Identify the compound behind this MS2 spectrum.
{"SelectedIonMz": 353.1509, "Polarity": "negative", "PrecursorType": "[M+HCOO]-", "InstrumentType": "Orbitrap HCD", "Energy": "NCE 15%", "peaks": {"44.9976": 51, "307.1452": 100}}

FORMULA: C19H20N2O2
SMILES: O=C(CCc1ccccc1)Nc1cccc(N2CCCC2=O)c1
